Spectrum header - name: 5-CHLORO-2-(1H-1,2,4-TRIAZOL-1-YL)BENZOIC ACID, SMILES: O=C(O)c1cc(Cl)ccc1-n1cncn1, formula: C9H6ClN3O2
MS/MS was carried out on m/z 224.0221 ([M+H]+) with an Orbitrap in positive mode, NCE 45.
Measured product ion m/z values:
122.9996 | 45; 123.9949 | 792; 126.0104 | 29; 141.0214 | 67; 151.0058 | 61; 151.9898 | 24; 169.0164 | 66; 179.0007 | 999; 179.9848 | 52; 197.0112 | 110; 206.0116 | 408; 224.0222 | 41
